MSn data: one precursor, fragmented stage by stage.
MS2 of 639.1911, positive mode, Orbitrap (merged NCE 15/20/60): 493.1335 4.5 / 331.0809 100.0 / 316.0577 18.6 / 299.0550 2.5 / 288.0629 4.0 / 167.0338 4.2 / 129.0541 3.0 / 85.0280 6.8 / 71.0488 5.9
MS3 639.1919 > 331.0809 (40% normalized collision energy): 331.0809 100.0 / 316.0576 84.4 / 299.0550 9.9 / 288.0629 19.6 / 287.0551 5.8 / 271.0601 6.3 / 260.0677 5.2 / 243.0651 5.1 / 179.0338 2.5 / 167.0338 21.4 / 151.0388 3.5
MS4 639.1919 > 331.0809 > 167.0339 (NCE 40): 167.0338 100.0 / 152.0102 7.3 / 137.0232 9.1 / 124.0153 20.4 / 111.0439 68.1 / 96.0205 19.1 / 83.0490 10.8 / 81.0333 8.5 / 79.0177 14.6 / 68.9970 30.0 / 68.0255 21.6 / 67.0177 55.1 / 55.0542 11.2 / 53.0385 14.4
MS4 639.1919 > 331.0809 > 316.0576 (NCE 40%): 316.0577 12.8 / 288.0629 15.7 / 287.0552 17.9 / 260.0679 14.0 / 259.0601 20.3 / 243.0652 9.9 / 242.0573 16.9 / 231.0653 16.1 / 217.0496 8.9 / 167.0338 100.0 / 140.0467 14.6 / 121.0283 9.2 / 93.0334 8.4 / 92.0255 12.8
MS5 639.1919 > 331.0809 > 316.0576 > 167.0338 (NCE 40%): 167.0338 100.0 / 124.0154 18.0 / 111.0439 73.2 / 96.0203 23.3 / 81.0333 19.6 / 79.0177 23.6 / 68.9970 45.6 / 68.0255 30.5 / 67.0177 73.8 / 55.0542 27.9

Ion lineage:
C29H35O16+ -(C12H20O9)-> C17H15O7+ -(C9H8O3)-> C8H7O4+
C29H35O16+ -(C12H20O9)-> C17H15O7+ -(CH3)-> C16H12O7+ -(C8H5O3)-> C8H7O4+
1. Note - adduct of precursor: [M+H]+
2. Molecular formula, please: C29H34O16
3. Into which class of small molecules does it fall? Flavonoids
4. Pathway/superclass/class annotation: Shikimates and Phenylpropanoids / Flavonoids
5. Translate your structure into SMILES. C1(O)C(C)OC(OCC2OC(Oc3c(-c4ccc(OC)c(O)c4)oc4cc(OC)cc(O)c4c3=O)C(O)C(O)C2O)C(O)C1O
6. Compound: Ombuoside
7. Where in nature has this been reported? Gynostemma pentaphyllum
